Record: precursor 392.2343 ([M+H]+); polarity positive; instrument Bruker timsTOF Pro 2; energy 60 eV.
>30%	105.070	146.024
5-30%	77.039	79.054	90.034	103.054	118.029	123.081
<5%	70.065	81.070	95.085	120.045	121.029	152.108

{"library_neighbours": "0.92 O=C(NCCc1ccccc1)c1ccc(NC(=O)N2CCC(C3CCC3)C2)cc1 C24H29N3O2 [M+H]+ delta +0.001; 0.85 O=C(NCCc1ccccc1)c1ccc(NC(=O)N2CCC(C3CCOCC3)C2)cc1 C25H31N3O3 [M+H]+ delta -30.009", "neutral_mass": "391.2260", "candidate_formulas": "C24H29N3O2 (+2.7 ppm), C16H30F5N3O2 (+3.1 ppm), C17H26FN9O (+6.6 ppm), C17H34FN5S2 (+7.8 ppm), C20H25N9 (+9.5 ppm); 44 CHNOPSFCl formulas within 10 ppm", "formula": "C24H29N3O2", "fragments": "146.024 C8H4NO2+; 118.029 C7H4NO+; 105.070 C8H9+; 90.034 C6H4N+; 79.054 C6H7+", "diagnostic_ions": "77.039 = phenyl", "groups": "amide; urea; benzene ring", "name": "N-{4-[(2-phenylethyl)carbamoyl]phenyl}-6-azaspiro[2.6]nonane-6-carboxamide", "smiles": "C12(CCCN(C(=O)Nc3ccc(C(=O)NCCc4ccccc4)cc3)CC1)CC2"}
